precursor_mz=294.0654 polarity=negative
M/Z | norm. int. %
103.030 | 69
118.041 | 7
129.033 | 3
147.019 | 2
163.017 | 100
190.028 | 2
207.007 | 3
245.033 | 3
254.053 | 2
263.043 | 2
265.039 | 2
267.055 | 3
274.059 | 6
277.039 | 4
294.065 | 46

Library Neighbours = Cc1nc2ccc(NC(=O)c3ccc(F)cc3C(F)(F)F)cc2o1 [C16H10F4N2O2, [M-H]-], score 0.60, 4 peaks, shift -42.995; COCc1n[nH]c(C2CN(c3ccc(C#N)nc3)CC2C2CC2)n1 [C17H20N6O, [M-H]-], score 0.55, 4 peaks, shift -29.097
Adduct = [M-H]-
Formula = C14H9F4N3
Rdbe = 10
Smiles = N#Cc1ccc(NCc2cc(F)cc(C(F)(F)F)c2)cn1
Instrument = Orbitrap ID-X
Collision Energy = NCE 30%
